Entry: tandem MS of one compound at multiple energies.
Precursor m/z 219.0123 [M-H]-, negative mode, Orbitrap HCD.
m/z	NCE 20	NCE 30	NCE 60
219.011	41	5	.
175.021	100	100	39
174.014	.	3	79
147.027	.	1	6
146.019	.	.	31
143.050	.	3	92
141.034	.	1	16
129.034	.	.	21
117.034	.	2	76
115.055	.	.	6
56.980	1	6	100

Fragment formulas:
174.014 C10H6OS-; 146.019 C9H6S-
Neutral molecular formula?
C11H8O3S
Proposed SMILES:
O=C(O)c1ccc(-c2ccc(O)cc2)s1
